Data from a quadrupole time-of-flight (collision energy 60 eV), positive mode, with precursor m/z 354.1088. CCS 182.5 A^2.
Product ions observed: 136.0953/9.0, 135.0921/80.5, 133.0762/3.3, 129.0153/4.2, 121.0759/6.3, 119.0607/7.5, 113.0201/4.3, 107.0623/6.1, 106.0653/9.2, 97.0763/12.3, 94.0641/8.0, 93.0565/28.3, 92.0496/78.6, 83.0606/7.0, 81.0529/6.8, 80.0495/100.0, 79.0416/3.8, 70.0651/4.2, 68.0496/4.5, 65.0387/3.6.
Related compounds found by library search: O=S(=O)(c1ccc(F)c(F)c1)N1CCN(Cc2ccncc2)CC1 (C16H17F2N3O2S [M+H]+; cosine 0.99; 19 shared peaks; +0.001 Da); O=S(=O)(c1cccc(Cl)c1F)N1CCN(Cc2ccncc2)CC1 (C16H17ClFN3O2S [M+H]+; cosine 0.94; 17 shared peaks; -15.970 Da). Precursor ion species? [M+H]+. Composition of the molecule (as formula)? C16H17F2N3O2S. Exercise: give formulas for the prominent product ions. 135.0921 C8H11N2+, 119.0607 C7H7N2+, 106.0653 C7H8N+, 97.0763 C5H9N2+, 94.0641 C6H8N+, 92.0496 C6H6N+, 83.0606 C4H7N2+, 80.0495 C5H6N+. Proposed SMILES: O=S(=O)(c1ccc(F)cc1F)N1CCN(Cc2ccncc2)CC1.
